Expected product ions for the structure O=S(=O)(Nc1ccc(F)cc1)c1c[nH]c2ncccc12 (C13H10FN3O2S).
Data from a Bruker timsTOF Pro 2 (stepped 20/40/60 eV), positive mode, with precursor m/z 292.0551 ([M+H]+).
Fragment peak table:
tall	292.0555 [C13H11FN3O2S+], 118.0530 [C7H6N2+]
medium	181.0071 [C7H5N2O2S+], 133.0403, 117.0453, 111.0484, 91.0424
short	84.0378
Collision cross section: 165.4
